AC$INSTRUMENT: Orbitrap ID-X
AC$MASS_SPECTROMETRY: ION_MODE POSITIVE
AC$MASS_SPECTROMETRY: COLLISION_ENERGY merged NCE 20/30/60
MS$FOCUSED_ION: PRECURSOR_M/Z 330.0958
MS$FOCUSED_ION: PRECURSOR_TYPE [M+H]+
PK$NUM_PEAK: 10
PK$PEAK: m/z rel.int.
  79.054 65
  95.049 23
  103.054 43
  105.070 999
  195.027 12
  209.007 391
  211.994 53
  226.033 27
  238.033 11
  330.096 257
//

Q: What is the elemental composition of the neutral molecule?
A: C18H16FNO2S
Q: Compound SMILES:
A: COc1c(C(=O)NCc2ccccc2C)sc2cccc(F)c12
Q: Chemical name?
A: 4-fluoro-3-methoxy-N-[(2-methylphenyl)methyl]-1-benzothiophene-2-carboxamide
